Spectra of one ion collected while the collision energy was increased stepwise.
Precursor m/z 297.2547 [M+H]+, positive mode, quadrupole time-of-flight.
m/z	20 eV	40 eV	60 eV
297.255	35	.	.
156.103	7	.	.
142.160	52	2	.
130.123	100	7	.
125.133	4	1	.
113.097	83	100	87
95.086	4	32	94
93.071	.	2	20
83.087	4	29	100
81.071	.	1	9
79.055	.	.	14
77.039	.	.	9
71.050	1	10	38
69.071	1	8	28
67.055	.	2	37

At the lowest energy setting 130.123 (C7H16NO+) is the base peak; at the highest, 83.087 (C6H11+) is.
Formula: C17H32N2O2
Smiles: CC1CC(C)CC(CNC(=O)NCC2CCOCC2C)C1
